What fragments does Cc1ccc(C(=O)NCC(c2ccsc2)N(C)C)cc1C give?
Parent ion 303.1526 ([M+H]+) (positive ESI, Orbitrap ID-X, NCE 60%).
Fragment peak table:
mass	133.0644	123.0800	105.0695	79.0538
height	100	8	16	3
ann	C9H9O+	-	C8H9+	-
